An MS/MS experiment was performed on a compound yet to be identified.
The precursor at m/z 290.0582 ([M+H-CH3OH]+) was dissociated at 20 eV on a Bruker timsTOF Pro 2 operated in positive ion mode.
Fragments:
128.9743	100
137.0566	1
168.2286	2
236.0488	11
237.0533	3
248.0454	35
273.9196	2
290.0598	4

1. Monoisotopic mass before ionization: 321.0768
2. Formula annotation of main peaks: 236.0488 C12H11ClNO2+, 128.9743 C5H2ClO2+
3. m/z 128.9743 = C5H2ClO2+
4. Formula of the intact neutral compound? C16H16ClNO4
5. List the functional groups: ester; amide; methoxy; benzene ring; furan; aryl chloride
6. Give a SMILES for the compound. COC(=O)CCN(C(=O)c1ccoc1Cl)c1ccccc1C
